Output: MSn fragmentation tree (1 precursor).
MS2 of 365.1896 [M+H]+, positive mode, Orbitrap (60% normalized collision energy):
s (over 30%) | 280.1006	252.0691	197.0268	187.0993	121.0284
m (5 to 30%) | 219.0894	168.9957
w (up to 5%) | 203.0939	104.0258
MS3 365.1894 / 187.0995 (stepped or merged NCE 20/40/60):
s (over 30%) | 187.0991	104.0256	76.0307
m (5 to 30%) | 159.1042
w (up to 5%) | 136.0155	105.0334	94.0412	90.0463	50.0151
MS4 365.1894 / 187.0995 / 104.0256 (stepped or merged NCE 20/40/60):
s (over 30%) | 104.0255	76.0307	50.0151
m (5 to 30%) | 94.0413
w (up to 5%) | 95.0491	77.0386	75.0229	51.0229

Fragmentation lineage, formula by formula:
C19H29N2O3S+, minus C7H16NO2S gives C12H13NO+, minus C5H9N gives C7H4O+
Question: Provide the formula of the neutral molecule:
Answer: C19H28N2O3S
Question: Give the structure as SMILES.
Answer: C1CCN(CC2CCCN2C(=O)c2ccc(S(=O)(=O)CC)cc2)CC1
